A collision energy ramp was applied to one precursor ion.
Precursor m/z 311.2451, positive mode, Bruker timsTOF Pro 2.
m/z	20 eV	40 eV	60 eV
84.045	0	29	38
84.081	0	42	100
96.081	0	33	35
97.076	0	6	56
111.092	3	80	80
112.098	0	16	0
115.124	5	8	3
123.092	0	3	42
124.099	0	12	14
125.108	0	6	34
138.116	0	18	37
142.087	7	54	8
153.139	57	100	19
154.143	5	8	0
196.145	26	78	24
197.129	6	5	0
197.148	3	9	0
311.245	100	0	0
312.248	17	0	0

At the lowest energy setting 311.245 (C16H31N4O2+) is the base peak; at the highest, 84.081 (C5H10N+) is.
Adduct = [M+H]+
Fragments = 196.145 C10H18N3O+, 153.139 C9H17N2+, 142.087 C7H12NO2+, 138.116 C8H14N2+, 125.108 C7H13N2+, 124.099 C7H12N2+, 123.092 C7H11N2+, 111.092 C6H11N2+
Formula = C16H30N4O2
Smiles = O1C(C)CN(C(=O)N2CC(N3CCN(CC)CC3)C2)CC1C
